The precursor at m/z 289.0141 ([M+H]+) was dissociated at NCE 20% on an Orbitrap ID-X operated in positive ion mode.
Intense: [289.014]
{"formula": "C11H10Cl2N2O3", "smiles": "OC1CN(c2nc3cc(Cl)cc(Cl)c3o2)CC1O"}
